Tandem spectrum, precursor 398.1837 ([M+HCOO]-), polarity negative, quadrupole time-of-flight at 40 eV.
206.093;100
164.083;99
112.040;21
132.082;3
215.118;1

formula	C19H23N5O2
precursor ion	C20H24N5O4-
fragments	206.093 C10H12N3O2-, 164.083 C8H10N3O-, 112.040 C5H6NO2-
smiles	Cn1cc(CNC(=O)C2CCC(=O)N(C3CC3)C2c2ccncc2)cn1
